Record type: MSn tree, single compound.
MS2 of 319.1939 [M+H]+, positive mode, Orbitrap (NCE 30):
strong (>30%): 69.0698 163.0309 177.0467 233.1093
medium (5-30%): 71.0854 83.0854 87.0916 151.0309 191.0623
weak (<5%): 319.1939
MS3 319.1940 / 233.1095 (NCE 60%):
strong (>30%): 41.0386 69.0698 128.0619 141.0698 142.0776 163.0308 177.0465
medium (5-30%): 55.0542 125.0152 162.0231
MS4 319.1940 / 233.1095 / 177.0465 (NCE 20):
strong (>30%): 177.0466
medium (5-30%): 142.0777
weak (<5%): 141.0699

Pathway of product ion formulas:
C19H28ClN2+, minus C4H10N2 gives C15H18Cl+, minus C4H8 gives C11H10Cl+
Formula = C19H27ClN2
Smiles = CC1(C)CCC(CN2CCNCC2)=C(c2ccc(Cl)cc2)C1
